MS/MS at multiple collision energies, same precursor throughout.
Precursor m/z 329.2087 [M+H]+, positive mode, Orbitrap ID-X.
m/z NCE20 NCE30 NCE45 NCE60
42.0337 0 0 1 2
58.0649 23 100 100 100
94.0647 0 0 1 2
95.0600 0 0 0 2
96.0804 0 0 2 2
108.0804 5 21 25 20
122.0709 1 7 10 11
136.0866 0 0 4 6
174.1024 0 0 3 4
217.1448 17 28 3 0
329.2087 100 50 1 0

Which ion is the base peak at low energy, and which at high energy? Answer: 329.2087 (C17H25N6O+) and 58.0649 (C3H8N+), respectively.
Fragments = 217.1448 C12H17N4+, 122.0709 C6H8N3+, 108.0804 C7H10N+, 58.0649 C3H8N+
Formula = C17H24N6O
Smiles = Cc1ccc(N2CC3CN(Cc4nc(C(C)C)no4)CC3C2)nn1
